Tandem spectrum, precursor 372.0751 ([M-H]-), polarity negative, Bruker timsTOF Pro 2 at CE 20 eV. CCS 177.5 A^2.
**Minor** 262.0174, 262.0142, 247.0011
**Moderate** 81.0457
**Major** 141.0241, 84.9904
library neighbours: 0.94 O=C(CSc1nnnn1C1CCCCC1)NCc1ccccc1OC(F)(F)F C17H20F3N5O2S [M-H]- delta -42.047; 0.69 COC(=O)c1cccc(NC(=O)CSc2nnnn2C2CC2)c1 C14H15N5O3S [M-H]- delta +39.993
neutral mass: 373.0820
formula: C14H14F3N5O2S
precursor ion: C14H13F3N5O2S-
fragments: 141.0241 C4H5N4S-; 84.9904 CF3O-
smiles: O=C(CSc1nnnn1C1CC1)NCc1ccccc1OC(F)(F)F
name: 2-[(1-cyclopropyl-1H-1,2,3,4-tetrazol-5-yl)sulfanyl]-N-{[2-(trifluoromethoxy)phenyl]methyl}acetamide
